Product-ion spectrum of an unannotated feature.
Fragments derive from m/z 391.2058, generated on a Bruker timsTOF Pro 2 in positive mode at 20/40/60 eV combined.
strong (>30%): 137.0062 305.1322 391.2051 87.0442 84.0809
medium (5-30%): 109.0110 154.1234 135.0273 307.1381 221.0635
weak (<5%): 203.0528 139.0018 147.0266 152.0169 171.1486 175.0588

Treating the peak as [M+H]+ leaves a neutral of 391.2058 - 1.0073 = 390.1985 Da.
10 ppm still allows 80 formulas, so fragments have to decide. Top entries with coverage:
C14H30N8OS2 +0.3 ppm, 81%
C18H31FN2O4S -0.9 ppm, 75%
C21H30N2O3S +2.1 ppm, 98%
C16H31ClN6OS +4.3 ppm, 81%
C15H31N6O2PS +4.7 ppm, 95%
Top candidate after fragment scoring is C21H30N2O3S at +2.1 ppm with RDBE 8.
Subformula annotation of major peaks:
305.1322 C16H21N2O2S+, loss of C5H10O
221.0635 C12H13O2S+, loss of C9H18N2O
203.0528 C12H11OS+, loss of C9H20N2O2
154.1234 C9H16NO+, loss of C12H15NO2S
147.0266 C9H7S+, loss of C12H24N2O3
137.0062 C7H5OS+, loss of C14H26N2O2
135.0273 C8H7S+, loss of C13H24N2O3
109.0110 C6H5S+, loss of C15H26N2O3
84.0809 C5H10N+, loss of C16H21NO3S; tetrahydropyridinium (piperidine type)
Final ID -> CC(C)C(=O)N1CCC(NC(=O)c2ccccc2SCC2CCCO2)CC1 | C21H30N2O3S
